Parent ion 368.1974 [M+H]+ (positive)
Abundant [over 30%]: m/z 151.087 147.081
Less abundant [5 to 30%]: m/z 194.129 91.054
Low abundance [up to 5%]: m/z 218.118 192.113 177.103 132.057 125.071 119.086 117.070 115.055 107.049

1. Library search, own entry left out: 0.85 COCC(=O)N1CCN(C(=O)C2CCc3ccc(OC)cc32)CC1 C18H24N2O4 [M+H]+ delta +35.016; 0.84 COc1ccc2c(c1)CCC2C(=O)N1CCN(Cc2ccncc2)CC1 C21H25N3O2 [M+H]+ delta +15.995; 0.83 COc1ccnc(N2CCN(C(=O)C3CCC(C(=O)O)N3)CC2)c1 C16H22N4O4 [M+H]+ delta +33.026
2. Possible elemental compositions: C21H25N3O3 (+1.4 ppm), C11H26FN9O2S (-3.5 ppm), C11H23F6N7 (-4.9 ppm), C17H21N9O (+8.8 ppm), C26H25NO (-9.5 ppm); 48 CHNOPSFCl formulas within 10 ppm
3. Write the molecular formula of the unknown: C21H25N3O3
4. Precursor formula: C21H26N3O3+
5. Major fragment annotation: 194.129 C10H16N3O+; 151.087 C8H11N2O+; 147.081 C10H11O+; 125.071 C6H9N2O+; 91.054 C7H7+
6. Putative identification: 1-(6-methoxy-2,3-dihydro-1H-indene-1-carbonyl)-4-(4-methoxypyridin-2-yl)piperazine
7. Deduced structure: COc1ccnc(N2CCN(C(=O)C3CCc4ccc(OC)cc43)CC2)c1
8. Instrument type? Bruker timsTOF Pro 2
9. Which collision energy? 40 eV
10. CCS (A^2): 178.0
